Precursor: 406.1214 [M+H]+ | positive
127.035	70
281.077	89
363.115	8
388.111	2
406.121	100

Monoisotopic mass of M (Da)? 405.1136
What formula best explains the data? C19H17F2N3O5
Molecular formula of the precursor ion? C19H18F2N3O5+
Molecular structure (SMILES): CC1COC2Cn3cc(C(=O)NCc4ccc(F)cc4F)c(=O)c(O)c3C(=O)N12
What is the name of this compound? Cabotegravir
MS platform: Orbitrap ID-X
Which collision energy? 20% (normalized)
